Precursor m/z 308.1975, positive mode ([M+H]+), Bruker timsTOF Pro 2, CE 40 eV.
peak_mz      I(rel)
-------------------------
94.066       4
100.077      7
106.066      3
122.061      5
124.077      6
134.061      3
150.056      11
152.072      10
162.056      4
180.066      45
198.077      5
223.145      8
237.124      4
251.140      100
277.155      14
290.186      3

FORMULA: C16H25N3O3
SMILES: CC1CN(C(=O)c2coc(C3CCOCC3)n2)CC(C)N1C
